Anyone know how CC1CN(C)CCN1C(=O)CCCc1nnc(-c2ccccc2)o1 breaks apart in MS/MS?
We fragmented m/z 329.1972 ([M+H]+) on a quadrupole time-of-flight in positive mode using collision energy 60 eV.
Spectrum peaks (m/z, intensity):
mass=77.0393, height=54 "C6H5+" | mass=98.0971, height=5 "C6H12N+" | mass=104.0503, height=35 | mass=105.0339, height=65 | mass=115.1235, height=12 "C6H15N2+" | mass=118.0657, height=5 | mass=119.0615, height=39 "C7H7N2+" | mass=130.0659, height=28 | mass=142.0659, height=5 | mass=145.0403, height=11 "C8H5N2O+" | mass=145.0767, height=5 "C9H9N2+" | mass=159.0930, height=7 "C10H11N2+" | mass=161.0712, height=10 "C9H9N2O+" | mass=187.0878, height=100 "C11H11N2O+"
